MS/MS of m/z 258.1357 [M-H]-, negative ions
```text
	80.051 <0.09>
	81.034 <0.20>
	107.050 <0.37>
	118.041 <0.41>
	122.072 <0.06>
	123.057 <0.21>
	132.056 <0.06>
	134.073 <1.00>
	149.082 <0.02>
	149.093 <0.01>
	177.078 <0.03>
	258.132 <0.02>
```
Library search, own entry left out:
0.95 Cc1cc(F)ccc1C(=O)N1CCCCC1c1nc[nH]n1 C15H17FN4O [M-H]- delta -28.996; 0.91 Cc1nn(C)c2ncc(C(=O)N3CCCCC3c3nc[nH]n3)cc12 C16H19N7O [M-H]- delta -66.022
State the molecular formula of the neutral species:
C13H17N5O
Precursor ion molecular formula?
C13H16N5O-
Determine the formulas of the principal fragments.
177.078 C8H9N4O-, 134.073 C7H8N3-, 132.056 C7H6N3-, 123.057 C6H7N2O-, 122.072 C6H8N3-, 118.041 C6H4N3-, 81.034 C5H5O-, 80.051 C5H6N-
Please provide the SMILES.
c1cc(C(=O)N2CCCCC2c2nc[nH]n2)n(C)c1
MS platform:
Bruker timsTOF Pro 2
Energy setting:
40 eV
Collision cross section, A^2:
160.5
